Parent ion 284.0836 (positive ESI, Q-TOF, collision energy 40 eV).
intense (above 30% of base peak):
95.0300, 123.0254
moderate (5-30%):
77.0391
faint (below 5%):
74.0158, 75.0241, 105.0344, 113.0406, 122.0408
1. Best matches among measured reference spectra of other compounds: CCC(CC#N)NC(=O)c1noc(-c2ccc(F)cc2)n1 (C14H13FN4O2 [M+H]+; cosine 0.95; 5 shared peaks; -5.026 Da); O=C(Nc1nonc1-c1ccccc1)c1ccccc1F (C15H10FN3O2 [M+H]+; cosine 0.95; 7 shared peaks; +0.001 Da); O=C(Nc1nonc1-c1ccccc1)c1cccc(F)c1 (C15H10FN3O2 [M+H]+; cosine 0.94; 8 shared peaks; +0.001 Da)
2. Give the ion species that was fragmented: [M+H]+
3. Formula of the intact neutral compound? C15H10FN3O2
4. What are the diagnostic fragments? 77.0391 = phenyl
5. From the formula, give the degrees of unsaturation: 12
6. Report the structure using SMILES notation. O=C(Nc1nonc1-c1ccccc1)c1ccc(F)cc1
